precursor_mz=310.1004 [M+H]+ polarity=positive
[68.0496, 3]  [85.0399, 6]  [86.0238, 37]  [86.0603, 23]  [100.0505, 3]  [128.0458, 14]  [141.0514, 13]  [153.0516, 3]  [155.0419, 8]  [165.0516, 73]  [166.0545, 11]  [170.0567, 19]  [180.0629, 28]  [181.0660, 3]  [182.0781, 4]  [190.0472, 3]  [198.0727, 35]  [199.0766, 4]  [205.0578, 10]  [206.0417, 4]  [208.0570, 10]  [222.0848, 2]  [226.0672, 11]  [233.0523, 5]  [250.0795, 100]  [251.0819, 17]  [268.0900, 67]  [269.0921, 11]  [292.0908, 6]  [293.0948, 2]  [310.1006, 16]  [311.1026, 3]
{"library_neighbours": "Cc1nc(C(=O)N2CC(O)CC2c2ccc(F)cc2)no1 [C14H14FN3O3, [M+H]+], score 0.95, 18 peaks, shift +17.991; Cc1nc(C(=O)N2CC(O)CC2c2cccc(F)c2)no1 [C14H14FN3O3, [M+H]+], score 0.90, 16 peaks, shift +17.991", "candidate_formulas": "C14H13F2N3O3 (+2.0 ppm), C18H16NO2P (+4.1 ppm), C12H10F3N7 (-6.0 ppm); 50 CHNOPSFCl formulas within 10 ppm", "formula": "C14H13F2N3O3", "fragments": "268.0900 C12H12F2N3O2+; 250.0795 C12H10F2N3O+; 198.0727 C10H10F2NO+; 180.0629 C10H8F2N+; 170.0567 C6H8N3O3+; 165.0516 C10H7F2+; 86.0603 C4H8NO+; 86.0238 C3H4NO2+", "groups": "amide; alcohol; benzene ring; pyrrolidine; aryl fluoride", "smiles": "Cc1nc(C(=O)N2CC(O)CC2c2ccc(F)c(F)c2)no1", "instrument": "Bruker timsTOF Pro 2", "collision_energy": "20 eV", "ccs": "165.6"}
